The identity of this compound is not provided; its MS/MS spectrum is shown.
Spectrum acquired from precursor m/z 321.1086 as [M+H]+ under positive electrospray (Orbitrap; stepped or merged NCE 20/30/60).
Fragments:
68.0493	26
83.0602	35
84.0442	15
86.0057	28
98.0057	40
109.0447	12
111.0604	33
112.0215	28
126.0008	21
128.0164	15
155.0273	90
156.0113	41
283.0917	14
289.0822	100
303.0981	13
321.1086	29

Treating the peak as [M+H]+ leaves a neutral of 321.1086 - 1.0073 = 320.1013 Da.
Within 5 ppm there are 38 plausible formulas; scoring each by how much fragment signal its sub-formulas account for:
C16H20N2OS2 -1.2 ppm, 80%
C13H18F2N2O3S +2.2 ppm, 100%
C13H21FN2O2S2 -4.8 ppm, 75%
C16H20N2OS2 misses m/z 156.0113; C13H18F2N2O3S gets it as C6H6NO2S+.
Given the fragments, C13H18F2N2O3S is the most plausible formula (+2.2 ppm; RDBE 5).
MS2 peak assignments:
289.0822 C12H15F2N2O2S+, loss of methanol (CH4O)
156.0113 C6H6NO2S+, loss of C7H13F2NO
155.0273 C6H7N2OS+, loss of C7H12F2O2
126.0008 C5H4NOS+, loss of C8H15F2NO2
112.0215 C5H6NS+, loss of C8H13F2NO3
111.0604 C7H8F+, loss of C6H11FN2O3S
98.0057 C4H4NS+, loss of C9H15F2NO3
86.0057 C3H4NS+, loss of C10H15F2NO3
68.0493 C4H6N+, loss of C9H13F2NO3S
Fragments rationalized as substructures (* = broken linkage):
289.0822 *Cc1ncc(C(=O)NCC2(O)CCC(F)(F)CC2)s1
156.0113 *C(=O)c1cnc(COC)s1
155.0273 *CNC(=O)c1cnc(C*)s1
126.0008 *c1cnc(COC)s1
ID: COCc1ncc(C(=O)NCC2(O)CCC(F)(F)CC2)s1  FORMULA: C13H18F2N2O3S
